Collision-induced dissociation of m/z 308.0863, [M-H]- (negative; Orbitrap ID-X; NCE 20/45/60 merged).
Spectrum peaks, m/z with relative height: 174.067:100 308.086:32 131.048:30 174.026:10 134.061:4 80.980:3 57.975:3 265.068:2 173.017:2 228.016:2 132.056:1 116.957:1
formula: C17H15N3OS
groups: amide; aniline nitrogen; benzene ring; thiazole
smiles: CC(=O)Nc1ccc(Nc2nc(-c3ccccc3)cs2)cc1
